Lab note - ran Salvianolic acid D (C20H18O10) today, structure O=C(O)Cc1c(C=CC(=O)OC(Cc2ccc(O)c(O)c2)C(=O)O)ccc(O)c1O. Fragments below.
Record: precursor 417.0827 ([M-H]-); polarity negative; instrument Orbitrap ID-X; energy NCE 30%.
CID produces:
- above 30% of base peak: 175.040 [C10H7O3-]; 197.046 [C9H9O5-]
- 5-30%: 179.035 [C9H7O4-]
- below 5%: 72.993 [C2HO3-]; 135.045 [C8H7O2-]; 193.051 [C10H9O4-]
